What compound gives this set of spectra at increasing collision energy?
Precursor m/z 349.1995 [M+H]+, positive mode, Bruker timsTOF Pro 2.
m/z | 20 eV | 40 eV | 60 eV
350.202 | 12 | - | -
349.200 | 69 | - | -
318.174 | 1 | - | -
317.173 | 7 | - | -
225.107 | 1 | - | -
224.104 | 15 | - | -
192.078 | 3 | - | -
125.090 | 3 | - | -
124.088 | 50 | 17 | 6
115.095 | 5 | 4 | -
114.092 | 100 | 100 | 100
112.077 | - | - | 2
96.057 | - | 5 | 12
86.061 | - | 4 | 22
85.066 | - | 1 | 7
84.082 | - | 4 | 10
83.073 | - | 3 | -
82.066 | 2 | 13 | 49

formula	C16H24N6O3
smiles	CCn1nc(C)c(CNC(=O)c2coc(CN3CCC(OC)C3)n2)n1
